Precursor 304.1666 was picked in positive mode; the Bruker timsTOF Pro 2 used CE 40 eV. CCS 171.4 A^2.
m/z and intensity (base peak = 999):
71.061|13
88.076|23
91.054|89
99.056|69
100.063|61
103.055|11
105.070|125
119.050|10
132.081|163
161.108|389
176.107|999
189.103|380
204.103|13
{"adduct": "[M+H]+", "formula": "C16H21N3O3", "smiles": "O=C1CN(C(C(=O)N2CCOCC2)c2ccccc2)CCN1", "name": "4-[2-(morpholin-4-yl)-2-oxo-1-phenylethyl]piperazin-2-one"}
